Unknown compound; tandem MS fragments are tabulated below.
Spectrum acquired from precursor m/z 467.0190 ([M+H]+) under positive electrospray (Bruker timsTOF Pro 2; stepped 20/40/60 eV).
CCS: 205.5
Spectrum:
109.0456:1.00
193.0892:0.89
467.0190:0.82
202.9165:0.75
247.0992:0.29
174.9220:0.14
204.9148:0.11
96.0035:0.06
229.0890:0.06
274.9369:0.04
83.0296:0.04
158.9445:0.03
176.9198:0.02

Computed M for [M+H]+: 467.0190 - 1.0073 = 466.0117
The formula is C18H16BrFN4O3S (+1.4 ppm, RDBE 12).
Fragment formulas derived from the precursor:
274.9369 C9H8BrO3S+, loss of C9H9FN4
247.0992 C12H12FN4O+, loss of C6H5BrO2S
202.9165 C6H4BrOS+, loss of C12H13FN4O2
109.0456 C7H6F+, loss of C11H11BrN4O3S; fluorobenzyl
Assigned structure O=C(CCS(=O)(=O)c1cccc(Br)c1)Nc1ncn(Cc2cccc(F)c2)n1; molecular formula C18H16BrFN4O3S.
